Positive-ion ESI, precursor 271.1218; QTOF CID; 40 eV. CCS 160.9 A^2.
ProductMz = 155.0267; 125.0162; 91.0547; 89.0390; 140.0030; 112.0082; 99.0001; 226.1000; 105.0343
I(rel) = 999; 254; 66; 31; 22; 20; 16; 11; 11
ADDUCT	[M+H]+
FORMULA	C13H19ClN2O2
SMILES	CCC(C)(NCc1cc(OC)ccc1Cl)C(N)=O
